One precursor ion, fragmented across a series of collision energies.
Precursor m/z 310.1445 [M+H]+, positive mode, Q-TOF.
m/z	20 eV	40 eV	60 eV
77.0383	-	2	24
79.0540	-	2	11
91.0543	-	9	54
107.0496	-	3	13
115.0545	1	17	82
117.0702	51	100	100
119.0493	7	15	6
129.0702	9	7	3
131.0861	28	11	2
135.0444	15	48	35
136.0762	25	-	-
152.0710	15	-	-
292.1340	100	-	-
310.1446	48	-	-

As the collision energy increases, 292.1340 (C19H18NO2+) gives way to 117.0702 (C9H9+) as the dominant ion.
1. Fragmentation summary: 292.1340 C19H18NO2+, 152.0710 C8H10NO2+, 136.0762 C8H10NO+, 135.0444 C8H7O2+, 131.0861 C10H11+, 119.0493 C8H7O+, 117.0702 C9H9+, 115.0545 C9H7+
2. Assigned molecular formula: C19H19NO3
3. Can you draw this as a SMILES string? O=C(CC1CCc2ccccc21)NCc1cccc(C(=O)O)c1
